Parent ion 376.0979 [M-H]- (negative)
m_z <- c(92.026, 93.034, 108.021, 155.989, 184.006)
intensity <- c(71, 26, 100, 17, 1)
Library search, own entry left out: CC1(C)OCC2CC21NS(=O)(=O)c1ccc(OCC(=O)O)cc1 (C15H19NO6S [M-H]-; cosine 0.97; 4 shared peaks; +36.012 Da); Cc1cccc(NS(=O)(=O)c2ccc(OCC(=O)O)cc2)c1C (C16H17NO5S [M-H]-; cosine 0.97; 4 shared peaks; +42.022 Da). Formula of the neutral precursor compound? C17H19N3O5S. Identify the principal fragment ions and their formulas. 93.034 C6H5O-. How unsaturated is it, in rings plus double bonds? 10. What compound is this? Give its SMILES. Cn1nccc1C1=CCN(S(=O)(=O)c2ccc(OCC(=O)O)cc2)CC1. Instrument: Bruker timsTOF Pro 2. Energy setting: 60 eV. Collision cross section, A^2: 204.6.
